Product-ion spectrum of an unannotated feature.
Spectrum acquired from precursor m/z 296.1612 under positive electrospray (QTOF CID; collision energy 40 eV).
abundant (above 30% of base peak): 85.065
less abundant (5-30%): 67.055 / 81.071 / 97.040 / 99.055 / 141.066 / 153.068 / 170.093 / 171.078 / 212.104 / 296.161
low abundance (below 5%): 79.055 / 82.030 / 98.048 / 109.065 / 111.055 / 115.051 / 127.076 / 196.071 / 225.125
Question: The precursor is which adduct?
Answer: [M+H]+
Question: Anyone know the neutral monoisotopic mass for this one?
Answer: 295.1532
Question: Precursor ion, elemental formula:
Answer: C14H22N3O4+
Question: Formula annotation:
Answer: C14H21N3O4
Question: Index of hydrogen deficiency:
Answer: 6
Question: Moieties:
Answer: amide
Question: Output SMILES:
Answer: Cc1nnc(COC2CN(C(=O)CC3CCCCO3)C2)o1
